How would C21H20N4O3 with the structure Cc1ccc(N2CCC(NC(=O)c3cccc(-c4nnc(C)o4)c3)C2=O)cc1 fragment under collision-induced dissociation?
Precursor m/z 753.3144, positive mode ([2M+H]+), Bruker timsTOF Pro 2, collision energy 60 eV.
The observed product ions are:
mass_to_charge:120.082 | RelativeIntensity:3 | ion:C8H10N+
mass_to_charge:146.061 | RelativeIntensity:3 | ion:C9H8NO+
mass_to_charge:146.098 | RelativeIntensity:4 | ion:C10H12N+
mass_to_charge:174.092 | RelativeIntensity:74 | ion:C11H12NO+
mass_to_charge:186.067 | RelativeIntensity:3 | ion:C10H8N3O+
mass_to_charge:187.051 | RelativeIntensity:100 | ion:C10H7N2O2+
mass_to_charge:359.152 | RelativeIntensity:37 | ion:C21H19N4O2+
mass_to_charge:377.162 | RelativeIntensity:21 | ion:C21H21N4O3+
CCS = 267.7
